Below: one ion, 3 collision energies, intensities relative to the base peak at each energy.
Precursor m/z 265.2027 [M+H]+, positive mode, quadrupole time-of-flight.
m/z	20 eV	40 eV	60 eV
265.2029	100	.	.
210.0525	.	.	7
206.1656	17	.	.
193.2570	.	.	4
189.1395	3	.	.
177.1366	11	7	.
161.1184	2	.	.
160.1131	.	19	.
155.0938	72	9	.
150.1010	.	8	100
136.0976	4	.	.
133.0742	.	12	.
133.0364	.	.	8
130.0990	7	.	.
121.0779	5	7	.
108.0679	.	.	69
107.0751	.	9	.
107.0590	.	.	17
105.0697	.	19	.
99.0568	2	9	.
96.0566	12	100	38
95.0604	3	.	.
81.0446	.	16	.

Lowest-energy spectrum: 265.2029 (C14H25N4O+) on top. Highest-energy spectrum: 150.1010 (C8H12N3+) on top.
- MolecularFormula: C14H24N4O
- Any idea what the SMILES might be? n1(CC(=O)NC)cc(NC2CC(C)(C)CC2C)cn1
